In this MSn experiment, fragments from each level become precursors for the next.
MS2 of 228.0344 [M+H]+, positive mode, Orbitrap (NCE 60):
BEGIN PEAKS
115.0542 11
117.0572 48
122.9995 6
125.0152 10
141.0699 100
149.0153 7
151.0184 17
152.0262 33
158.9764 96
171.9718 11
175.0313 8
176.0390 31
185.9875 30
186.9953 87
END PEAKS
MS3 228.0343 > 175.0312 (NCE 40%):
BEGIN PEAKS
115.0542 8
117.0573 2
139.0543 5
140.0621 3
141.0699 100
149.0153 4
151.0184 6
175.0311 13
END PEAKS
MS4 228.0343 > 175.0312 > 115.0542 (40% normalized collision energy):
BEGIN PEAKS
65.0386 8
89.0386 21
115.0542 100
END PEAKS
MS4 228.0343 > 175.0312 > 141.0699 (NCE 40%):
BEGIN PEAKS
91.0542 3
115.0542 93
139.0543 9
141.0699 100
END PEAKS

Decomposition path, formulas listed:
C11H12Cl2N+ -(ClH4N)-> C11H8Cl+ -(C2HCl)-> C9H7+
Q: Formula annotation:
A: C11H11Cl2N
Q: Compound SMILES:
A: Clc1ccc(C23CNCC2C3)cc1Cl
Q: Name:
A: Amitifadine
